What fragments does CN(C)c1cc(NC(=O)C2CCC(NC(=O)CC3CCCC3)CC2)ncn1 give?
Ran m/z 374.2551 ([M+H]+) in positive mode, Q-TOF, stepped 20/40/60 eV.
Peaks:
strong (>30%): 139.098 [C6H11N4+] 374.255 [C20H32N5O2+] 126.092 [C7H12NO+]
medium (5-30%): 246.171 [C13H20N5+] 95.061
weak (<5%): 247.161 83.086 [C6H11+] 356.245 [C20H30N5O+] 165.078 [C7H9N4O+] 236.165 [C14H22NO2+] 81.070 [C6H9+]
